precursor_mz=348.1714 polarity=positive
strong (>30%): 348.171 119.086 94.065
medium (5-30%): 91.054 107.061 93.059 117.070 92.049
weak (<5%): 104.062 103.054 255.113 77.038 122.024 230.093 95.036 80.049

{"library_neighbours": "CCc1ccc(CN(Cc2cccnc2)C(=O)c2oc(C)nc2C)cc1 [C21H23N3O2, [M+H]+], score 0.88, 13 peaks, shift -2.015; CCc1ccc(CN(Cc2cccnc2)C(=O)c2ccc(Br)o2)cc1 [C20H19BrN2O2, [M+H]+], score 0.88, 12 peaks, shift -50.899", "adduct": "[M+H]+", "candidate_formulas": "C21H21N3O2 (+2.2 ppm), C13H25F4N3OS (-3.8 ppm), C11H27FN3O6P (+5.7 ppm), C16H19F2N7 (-8.3 ppm); 52 CHNOPSFCl formulas within 10 ppm", "formula": "C21H21N3O2", "rdbe": "13", "smiles": "CCc1ccc(CN(Cc2cccnc2)C(=O)c2cc[nH]c(=O)c2)cc1", "name": "N-[(4-ethylphenyl)methyl]-2-oxo-N-[(pyridin-3-yl)methyl]-1,2-dihydropyridine-4-carboxamide", "instrument": "Bruker timsTOF Pro 2", "collision_energy": "stepped 20/40/60 eV", "ccs": "188.8"}
